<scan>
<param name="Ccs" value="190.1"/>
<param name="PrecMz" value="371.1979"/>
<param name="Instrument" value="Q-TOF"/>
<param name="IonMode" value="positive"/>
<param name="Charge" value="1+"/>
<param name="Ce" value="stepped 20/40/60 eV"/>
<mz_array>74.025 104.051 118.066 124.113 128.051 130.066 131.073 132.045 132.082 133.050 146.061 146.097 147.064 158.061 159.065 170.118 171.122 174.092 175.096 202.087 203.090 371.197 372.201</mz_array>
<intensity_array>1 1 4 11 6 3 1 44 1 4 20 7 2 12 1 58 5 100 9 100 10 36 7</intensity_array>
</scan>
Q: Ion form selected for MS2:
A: [M+H]+
Q: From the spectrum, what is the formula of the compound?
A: C21H26N2O4
Q: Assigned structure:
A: O=C1Nc2ccccc2CC1CCC(=O)N1C(C(=O)O)CC2CCCCC21
Q: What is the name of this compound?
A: 1-[3-(2-oxo-1,2,3,4-tetrahydroquinolin-3-yl)propanoyl]-octahydro-1H-indole-2-carboxylic acid
